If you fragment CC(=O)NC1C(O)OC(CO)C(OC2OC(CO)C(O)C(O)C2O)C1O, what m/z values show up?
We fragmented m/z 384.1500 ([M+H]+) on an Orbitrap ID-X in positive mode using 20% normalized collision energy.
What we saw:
m/z, Intensity, Annotation
126.0548, 0.119, C6H8NO2+
138.0548, 0.508, C7H8NO2+
144.0654, 0.028, C6H10NO3+
168.0654, 0.597, C8H10NO3+
186.0760, 0.320, C8H12NO4+
204.0867, 1.000, C8H14NO5+
222.0973, 0.166, C8H16NO6+
366.1392, 0.083, C14H24NO10+
